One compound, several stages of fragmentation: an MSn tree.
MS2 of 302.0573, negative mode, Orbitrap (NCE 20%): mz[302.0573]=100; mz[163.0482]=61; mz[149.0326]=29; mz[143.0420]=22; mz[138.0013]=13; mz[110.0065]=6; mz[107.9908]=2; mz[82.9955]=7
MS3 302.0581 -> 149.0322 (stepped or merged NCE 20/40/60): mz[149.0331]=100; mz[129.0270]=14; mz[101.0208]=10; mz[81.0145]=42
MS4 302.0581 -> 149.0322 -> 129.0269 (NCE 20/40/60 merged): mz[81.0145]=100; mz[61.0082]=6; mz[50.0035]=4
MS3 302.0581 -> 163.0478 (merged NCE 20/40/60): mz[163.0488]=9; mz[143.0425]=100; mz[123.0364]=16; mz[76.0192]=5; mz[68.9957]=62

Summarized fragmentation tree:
C12H11F3N3OS- -(C7H7NOS)-> C5H4F3N2- -(FH)-> C5H3F2N2-
C12H11F3N3OS- -(C6H5NOS)-> C6H6F3N2-
Q: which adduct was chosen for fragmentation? [M-H]-. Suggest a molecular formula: C12H12F3N3OS. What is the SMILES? Cc1cc(C(F)(F)F)nn1CC(=O)NCc1cccs1.
